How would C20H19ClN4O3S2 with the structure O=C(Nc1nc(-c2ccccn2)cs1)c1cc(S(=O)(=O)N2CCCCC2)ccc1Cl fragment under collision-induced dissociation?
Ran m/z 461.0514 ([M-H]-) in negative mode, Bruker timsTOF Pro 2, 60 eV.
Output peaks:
134.0073 100
202.0043 4
202.0076 4 C9H4N3OS-
202.0110 3
277.0299 7
277.0352 3
312.0009 63 C15H7ClN3OS-
